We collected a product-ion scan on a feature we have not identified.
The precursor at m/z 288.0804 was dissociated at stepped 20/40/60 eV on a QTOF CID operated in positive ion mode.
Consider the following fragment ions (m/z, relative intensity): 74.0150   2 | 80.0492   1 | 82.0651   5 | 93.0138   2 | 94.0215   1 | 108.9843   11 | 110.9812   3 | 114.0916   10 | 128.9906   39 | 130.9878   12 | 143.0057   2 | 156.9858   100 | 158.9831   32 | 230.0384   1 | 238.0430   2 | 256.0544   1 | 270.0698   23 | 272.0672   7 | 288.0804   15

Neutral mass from [M+H]+: 288.0804 - 1.0073 = 287.0731 Da.
41 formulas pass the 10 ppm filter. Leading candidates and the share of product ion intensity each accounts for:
C8H12F3N3O5 +0.8 ppm, 72%
C14H13N3O2S +1.0 ppm, 56%
C13H15ClFNO3 +2.3 ppm, 77%
C7H16ClFN5O2P +5.9 ppm, 47%
C13H15ClFNO3 explains m/z 108.9843 as C6H2Cl+, a fragment for which C8H12F3N3O5 has no subformula.
C13H15ClFNO3 is favoured by the fragmentation data (+2.3 ppm; RDBE 6).
Which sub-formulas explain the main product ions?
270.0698 C13H14ClFNO2+, loss of water (H2O)
156.9858 C7H3ClFO+, loss of C6H13NO2
128.9906 C6H3ClF+, loss of C7H13NO3
114.0916 C6H12NO+, loss of C7H4ClFO2
108.9843 C6H2Cl+, loss of C7H14FNO3
82.0651 C5H8N+, loss of C8H8ClFO3
The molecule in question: [(2S,4S)-1-(4-chloro-2-fluorobenzoyl)-4-methoxypyrrolidin-2-yl]methanol (C13H15ClFNO3), SMILES COC1CC(CO)N(C(=O)c2ccc(Cl)cc2F)C1.
Isomers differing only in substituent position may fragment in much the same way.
